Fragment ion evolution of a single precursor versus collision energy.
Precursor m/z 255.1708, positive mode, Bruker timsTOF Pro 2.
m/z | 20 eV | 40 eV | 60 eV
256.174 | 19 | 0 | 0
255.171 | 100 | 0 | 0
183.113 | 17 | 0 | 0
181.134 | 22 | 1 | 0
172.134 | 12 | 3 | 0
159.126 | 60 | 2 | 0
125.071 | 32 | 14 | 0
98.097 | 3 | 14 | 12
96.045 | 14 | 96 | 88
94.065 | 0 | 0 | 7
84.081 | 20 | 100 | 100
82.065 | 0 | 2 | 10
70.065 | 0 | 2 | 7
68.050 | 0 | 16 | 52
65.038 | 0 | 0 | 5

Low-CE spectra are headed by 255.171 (C13H23N2O3+); high-CE spectra are headed by 84.081 (C5H10N+).
Precursor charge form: [M+H]+
Main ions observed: 183.113 C9H15N2O2+, 181.134 C10H17N2O+, 172.134 C9H18NO2+, 159.126 C8H17NO2+, 125.071 C6H9N2O+, 98.097 C6H12N+, 96.045 C5H6NO+, 84.081 C5H10N+
From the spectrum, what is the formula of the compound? C13H22N2O3
Tentative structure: COCC1CN(Cc2cc(C)no2)CC(C)(C)O1
